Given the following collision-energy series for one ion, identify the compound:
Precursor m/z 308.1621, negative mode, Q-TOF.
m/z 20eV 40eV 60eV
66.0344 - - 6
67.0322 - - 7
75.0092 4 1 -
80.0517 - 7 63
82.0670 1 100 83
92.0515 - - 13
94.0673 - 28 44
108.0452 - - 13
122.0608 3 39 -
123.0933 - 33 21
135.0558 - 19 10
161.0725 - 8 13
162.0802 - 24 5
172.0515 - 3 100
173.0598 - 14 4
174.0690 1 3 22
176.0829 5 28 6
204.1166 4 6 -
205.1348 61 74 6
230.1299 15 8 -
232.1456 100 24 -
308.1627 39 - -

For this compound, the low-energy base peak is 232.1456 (C13H18N3O-) and the high-energy base peak is 172.0515 (C9H6N3O-).
Adduct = [M-H]-
Fragments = 232.1456 C13H18N3O-; 230.1299 C13H16N3O-; 205.1348 C12H17N2O-; 176.0829 C9H10N3O-; 174.0690 C9H8N3O-; 172.0515 C9H6N3O-; 162.0802 C9H10N2O-; 161.0725 C9H9N2O-
Formula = C15H23N3O4
Name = 2-(methoxymethyl)-1-[1-(2-methylpropyl)-1H-pyrazole-4-carbonyl]pyrrolidine-2-carboxylic acid
Smiles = COCC1(C(=O)O)CCCN1C(=O)c1cnn(CC(C)C)c1
